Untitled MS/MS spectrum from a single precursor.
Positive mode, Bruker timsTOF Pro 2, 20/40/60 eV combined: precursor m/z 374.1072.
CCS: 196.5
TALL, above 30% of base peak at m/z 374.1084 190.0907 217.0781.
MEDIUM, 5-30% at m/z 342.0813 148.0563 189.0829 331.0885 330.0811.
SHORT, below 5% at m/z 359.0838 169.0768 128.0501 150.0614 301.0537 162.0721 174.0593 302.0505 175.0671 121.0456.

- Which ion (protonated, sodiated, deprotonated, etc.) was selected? [M+H]+
- Give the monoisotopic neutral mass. 373.0993
- Formula, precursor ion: C19H18ClFN3O2+
- Note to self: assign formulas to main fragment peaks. 359.0838 C18H15ClFN3O2+, 342.0813 C18H14ClFN3O+, 330.0811 C17H14ClFN3O+, 190.0907 C11H11FN2+, 189.0829 C11H10FN2+
- Formula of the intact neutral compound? C19H17ClFN3O2
- Sum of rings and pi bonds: 12
- Enter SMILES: COc1ccc(Cl)cc1NC(=O)c1ccc(-n2nc(C)cc2C)c(F)c1
